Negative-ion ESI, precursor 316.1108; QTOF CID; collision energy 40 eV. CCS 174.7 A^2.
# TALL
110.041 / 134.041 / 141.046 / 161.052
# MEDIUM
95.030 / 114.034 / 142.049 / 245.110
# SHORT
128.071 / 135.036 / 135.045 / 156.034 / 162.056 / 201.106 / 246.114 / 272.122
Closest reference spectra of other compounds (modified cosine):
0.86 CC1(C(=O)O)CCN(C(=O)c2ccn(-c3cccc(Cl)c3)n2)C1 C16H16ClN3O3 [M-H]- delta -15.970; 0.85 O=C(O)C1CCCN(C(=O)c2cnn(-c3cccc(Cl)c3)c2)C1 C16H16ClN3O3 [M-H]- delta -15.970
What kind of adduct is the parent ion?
[M-H]-
Best-fit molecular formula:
C16H16FN3O3
Compound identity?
2-{1-[1-(2-fluorophenyl)-1H-pyrazole-4-carbonyl]pyrrolidin-2-yl}acetic acid
Proposed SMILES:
O=C(O)CC1CCCN1C(=O)c1cnn(-c2ccccc2F)c1
